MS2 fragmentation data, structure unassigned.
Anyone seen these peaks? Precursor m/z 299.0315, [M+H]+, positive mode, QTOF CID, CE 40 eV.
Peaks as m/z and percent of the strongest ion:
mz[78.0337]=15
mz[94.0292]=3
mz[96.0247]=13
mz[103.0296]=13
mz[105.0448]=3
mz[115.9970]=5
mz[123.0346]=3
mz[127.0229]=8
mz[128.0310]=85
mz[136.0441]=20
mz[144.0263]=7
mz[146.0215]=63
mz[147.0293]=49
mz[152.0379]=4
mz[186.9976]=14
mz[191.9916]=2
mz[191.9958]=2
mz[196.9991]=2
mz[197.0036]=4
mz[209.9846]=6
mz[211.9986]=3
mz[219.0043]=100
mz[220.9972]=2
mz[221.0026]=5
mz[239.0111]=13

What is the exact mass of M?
298.0235
The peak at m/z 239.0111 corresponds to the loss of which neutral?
F3H3
Identify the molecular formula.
C9H9F3N2O4S
Calc. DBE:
5
Annotation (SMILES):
O=C(O)CCNS(=O)(=O)c1cccnc1C(F)(F)F
